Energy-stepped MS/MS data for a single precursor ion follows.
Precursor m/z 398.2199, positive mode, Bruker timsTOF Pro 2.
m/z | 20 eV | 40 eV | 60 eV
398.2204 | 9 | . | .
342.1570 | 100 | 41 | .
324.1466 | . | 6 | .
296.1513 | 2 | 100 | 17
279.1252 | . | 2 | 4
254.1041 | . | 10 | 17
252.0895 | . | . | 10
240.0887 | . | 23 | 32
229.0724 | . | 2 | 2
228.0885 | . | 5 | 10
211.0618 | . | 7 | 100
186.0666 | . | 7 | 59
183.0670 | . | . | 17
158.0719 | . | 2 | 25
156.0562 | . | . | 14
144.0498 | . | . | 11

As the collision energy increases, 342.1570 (C17H20N5O3+) gives way to 211.0618 (C11H7N4O+) as the dominant ion.
1. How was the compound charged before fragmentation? [M+H]+
2. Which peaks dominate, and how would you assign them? 342.1570 C17H20N5O3+, 296.1513 C16H18N5O+, 254.1041 C13H12N5O+, 252.0895 C13H10N5O+, 240.0887 C12H10N5O+, 211.0618 C11H7N4O+, 183.0670 C10H7N4+
3. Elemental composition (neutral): C21H27N5O3
4. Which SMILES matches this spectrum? CC(C)CC(Nc1nc2c(cnn2-c2ccccc2)c(=O)[nH]1)C(=O)OC(C)(C)C
